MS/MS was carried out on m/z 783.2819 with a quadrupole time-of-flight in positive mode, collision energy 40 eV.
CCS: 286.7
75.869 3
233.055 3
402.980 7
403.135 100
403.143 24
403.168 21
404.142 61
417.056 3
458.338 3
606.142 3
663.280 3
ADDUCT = [2M+Na]+
NEUTRAL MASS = 380.1460
FORMULA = C18H19F3N4O2
